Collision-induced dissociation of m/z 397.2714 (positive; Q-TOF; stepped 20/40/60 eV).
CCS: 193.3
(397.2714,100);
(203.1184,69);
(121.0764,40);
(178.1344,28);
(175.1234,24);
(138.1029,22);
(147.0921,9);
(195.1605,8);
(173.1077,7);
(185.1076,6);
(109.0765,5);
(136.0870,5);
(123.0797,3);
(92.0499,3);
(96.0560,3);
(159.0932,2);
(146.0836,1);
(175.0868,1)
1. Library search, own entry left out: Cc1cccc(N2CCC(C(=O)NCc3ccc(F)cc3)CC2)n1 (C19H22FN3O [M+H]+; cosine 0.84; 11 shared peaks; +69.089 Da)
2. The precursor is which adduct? [M+H]+
3. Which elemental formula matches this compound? C22H32N6O
4. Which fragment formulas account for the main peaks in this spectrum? 203.1184 C12H15N2O+, 178.1344 C10H16N3+, 121.0764 C7H9N2+
5. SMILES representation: CCC(NC(=O)C1CCN(c2ccc(C)cn2)CC1)c1nnc2n1CCCCC2
